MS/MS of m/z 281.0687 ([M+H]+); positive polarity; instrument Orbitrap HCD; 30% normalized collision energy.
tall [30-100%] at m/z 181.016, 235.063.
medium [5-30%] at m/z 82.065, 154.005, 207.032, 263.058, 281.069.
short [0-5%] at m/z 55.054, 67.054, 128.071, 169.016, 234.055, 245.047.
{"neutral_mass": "280.0615", "precursor_ion": "C13H14ClN2O3+", "fragments": "263.058 C13H12ClN2O2+, 235.063 C12H12ClN2O+, 207.032 C10H8ClN2O+, 181.016 C8H6ClN2O+, 82.065 C5H8N+", "neutral_losses": "H2O (water) to 263.058; CH2O2 (formic acid (or H2O + CO)) to 235.063", "formula": "C13H13ClN2O3", "rdbe": "8", "groups": "carboxylic acid; benzene ring; piperidine; aryl chloride", "smiles": "O=C(O)C1CCN(c2noc3ccc(Cl)cc23)CC1"}
